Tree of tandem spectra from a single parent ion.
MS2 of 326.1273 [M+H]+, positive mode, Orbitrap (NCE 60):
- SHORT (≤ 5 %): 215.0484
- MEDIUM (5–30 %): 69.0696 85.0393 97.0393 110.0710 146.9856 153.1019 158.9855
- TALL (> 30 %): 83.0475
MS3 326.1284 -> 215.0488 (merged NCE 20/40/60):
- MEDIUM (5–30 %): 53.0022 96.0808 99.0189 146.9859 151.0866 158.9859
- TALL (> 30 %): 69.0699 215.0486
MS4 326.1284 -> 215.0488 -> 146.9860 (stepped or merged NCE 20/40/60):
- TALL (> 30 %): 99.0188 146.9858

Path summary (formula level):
C13H20N5O3S+ -(C5H9N3)-> C8H11N2O3S+ -(C5H8)-> C3H3N2O3S+
- Neutral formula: C13H19N5O3S
- Top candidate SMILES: CCn1nccc1NS(=O)(=O)c1cnn2c1OCC(C)(C)C2
